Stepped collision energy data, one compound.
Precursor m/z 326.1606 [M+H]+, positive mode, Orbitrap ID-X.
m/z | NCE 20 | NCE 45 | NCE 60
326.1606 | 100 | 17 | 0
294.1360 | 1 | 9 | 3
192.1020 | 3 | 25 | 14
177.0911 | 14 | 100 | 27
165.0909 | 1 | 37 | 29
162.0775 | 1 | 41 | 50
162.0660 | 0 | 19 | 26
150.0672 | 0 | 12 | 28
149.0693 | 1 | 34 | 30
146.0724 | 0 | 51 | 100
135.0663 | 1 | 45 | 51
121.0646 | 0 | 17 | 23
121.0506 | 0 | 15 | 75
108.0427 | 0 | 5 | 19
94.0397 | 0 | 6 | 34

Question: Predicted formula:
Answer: C17H19N5O2
Question: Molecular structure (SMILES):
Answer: c1(OC)cc2c(cc1OC)CCN(c1nccn3c(C)nnc13)C2
